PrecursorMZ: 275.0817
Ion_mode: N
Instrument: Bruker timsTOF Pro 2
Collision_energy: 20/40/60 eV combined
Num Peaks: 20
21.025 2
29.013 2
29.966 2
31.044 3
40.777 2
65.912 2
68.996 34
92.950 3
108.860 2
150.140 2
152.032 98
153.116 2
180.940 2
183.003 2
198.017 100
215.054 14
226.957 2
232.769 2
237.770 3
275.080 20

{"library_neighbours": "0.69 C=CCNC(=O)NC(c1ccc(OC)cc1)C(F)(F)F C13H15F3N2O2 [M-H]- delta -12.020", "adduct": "[M-H]-", "formula": "C12H12F4N2O", "precursor_ion": "C12H11F4N2O-", "smiles": "C=CCNC(=O)NC(c1ccc(F)cc1)C(F)(F)F"}
